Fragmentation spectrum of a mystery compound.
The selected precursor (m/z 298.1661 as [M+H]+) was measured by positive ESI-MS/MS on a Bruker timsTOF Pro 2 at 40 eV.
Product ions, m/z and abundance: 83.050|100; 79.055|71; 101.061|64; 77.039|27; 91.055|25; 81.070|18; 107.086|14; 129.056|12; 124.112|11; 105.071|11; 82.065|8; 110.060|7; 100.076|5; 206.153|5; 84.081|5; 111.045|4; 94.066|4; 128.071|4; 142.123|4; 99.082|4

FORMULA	C15H23NO5
SMILES	CC1CC(C(=O)NCC2CCC(C3CC3)O2)OC1C(=O)O
